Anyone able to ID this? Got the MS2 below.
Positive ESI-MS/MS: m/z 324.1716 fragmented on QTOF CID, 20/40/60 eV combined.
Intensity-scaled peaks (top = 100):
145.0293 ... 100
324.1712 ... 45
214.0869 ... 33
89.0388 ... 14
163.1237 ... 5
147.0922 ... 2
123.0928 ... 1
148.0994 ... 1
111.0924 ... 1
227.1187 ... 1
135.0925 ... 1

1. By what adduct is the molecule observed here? [M+H]+
2. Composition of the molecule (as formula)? C19H21N3O2
3. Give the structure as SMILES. Cc1nn(C)c(C)c1C1CCCN1C(=O)c1cc2ccccc2o1
